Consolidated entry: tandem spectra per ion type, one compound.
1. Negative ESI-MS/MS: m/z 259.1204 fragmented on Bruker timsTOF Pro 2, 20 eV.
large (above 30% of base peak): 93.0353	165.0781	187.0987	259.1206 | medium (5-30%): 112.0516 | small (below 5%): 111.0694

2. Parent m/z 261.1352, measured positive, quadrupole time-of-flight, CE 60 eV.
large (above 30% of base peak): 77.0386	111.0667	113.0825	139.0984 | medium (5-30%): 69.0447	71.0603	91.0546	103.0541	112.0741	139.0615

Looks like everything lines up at 260.1277 from 259.1204 as [M-H]-; 260.1279 from 261.1352 as [M+H]+ neutral.
Which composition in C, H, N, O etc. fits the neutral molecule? C13H16N4O2. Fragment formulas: from the [M+H]+ precursor, 139.0984 C6H11N4+; 139.0615 C5H7N4O+; 113.0825 C4H9N4+; 111.0667 C4H7N4+; 77.0386 C6H5+. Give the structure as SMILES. Cc1nc(NC(=O)C(C)Oc2ccccc2)n(C)n1.
